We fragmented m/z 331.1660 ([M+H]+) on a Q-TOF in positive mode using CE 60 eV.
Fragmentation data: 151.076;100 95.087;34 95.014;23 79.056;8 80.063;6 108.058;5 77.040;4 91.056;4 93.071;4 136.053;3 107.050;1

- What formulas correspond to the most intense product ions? 151.076 C9H11O2+; 95.087 C7H11+; 95.014 C5H3O2+; 80.063 C6H8+; 79.056 C6H7+
- Identify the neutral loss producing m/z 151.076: C9H12N2O2
- Empirical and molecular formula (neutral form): C18H22N2O4
- Count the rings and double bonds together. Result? 9
- Moieties: amide; piperazine; furan
- Top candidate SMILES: CCc1cc(C(=O)N2CCN(C(=O)c3ccco3)CC2)oc1CC
- Identity: 1-(4,5-diethylfuran-2-carbonyl)-4-(furan-2-carbonyl)piperazine
